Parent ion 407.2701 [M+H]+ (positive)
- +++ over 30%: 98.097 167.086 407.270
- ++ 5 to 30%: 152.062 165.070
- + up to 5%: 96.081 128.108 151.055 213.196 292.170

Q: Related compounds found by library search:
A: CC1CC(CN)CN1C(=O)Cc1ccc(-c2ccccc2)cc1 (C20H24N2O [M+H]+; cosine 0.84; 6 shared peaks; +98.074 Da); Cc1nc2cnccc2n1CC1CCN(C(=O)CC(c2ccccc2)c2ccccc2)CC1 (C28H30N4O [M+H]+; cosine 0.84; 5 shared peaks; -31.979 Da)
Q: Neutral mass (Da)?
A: 406.2620
Q: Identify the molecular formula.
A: C26H34N2O2
Q: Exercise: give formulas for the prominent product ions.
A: 292.170 C20H22NO+, 167.086 C13H11+, 165.070 C13H9+, 98.097 C6H12N+
Q: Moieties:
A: amide; tertiary amine; benzene ring; piperidine; morpholine
Q: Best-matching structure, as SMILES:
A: CC1CN(CC2CCN(C(=O)C(c3ccccc3)c3ccccc3)CC2)CC(C)O1
Q: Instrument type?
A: Bruker timsTOF Pro 2
Q: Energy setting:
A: stepped 20/40/60 eV
Q: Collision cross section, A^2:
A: 198.8
